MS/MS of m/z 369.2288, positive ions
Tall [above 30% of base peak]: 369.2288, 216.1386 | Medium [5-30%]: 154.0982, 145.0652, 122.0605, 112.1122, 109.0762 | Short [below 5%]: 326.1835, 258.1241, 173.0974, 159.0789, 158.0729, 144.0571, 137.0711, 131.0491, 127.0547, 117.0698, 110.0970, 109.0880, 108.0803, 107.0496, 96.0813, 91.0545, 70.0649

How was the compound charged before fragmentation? [M+H]+. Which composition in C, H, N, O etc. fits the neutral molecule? C21H28N4O2. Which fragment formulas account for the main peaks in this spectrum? 216.1386 C14H18NO+; 122.0605 C7H8NO+; 109.0762 C6H9N2+. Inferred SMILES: Cc1nn(C)cc1CC(=O)NC1CC2(CCN(C)CC2)Oc2ccccc21. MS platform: Bruker timsTOF Pro 2. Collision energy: stepped 20/40/60 eV. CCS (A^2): 187.0.
